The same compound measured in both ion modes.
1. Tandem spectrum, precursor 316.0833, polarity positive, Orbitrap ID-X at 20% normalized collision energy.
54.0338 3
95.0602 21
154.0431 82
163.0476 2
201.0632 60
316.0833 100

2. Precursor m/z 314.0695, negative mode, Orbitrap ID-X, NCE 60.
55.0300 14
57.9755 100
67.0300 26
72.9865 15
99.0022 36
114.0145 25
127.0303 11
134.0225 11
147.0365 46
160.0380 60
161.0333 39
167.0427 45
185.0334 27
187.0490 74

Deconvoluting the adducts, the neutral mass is 315.0760 from 316.0833 as [M+H]+; 315.0768 from 314.0695 as [M-H]-.
Composition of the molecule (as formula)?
C12H12F3N5S
For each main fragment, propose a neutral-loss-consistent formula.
from the [M+H]+ precursor, 201.0632 C9H8F3N2+, 154.0431 C6H8N3S+, 95.0602 C5H7N2+
2D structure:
Cc1nnc(N2CC(Nc3ccc(C(F)(F)F)cn3)C2)s1
